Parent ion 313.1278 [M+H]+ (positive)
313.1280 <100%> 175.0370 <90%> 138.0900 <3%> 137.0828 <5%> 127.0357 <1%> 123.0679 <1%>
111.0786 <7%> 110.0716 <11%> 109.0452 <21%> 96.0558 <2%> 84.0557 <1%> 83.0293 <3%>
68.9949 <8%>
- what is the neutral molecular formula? C14H15F3N4O
- Fragment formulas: 175.0370 C8H6F3O+, 110.0716 C5H8N3+, 68.9949 CF3+
- Structure, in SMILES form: Cc1nnc2n1CCN(Cc1ccc(OC(F)(F)F)cc1)C2
- Which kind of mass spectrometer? Bruker timsTOF Pro 2
- Which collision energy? 20/40/60 eV combined
- Collision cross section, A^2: 172.4
